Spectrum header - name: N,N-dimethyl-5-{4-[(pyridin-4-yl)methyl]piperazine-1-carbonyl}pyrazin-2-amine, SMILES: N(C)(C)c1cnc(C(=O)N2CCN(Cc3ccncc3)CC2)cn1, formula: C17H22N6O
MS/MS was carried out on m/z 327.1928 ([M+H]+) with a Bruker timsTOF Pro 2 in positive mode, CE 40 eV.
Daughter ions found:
80.039 Th, 0.139; 95.061 Th, 1.000; 122.072 Th, 0.355; 140.082 Th, 0.021; 150.067 Th, 0.629
CCS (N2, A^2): 183.8
